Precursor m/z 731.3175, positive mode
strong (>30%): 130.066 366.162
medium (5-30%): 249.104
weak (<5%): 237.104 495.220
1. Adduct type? [2M+H]+
2. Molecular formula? C21H20FN3O2
3. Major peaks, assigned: 366.162 C21H21FN3O2+
4. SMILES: CN(Cc1cc2ccccc2[nH]1)C(=O)C1CC(=O)N(c2ccc(F)cc2)C1
5. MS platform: Bruker timsTOF Pro 2
6. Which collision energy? stepped 20/40/60 eV
7. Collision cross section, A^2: 256.6
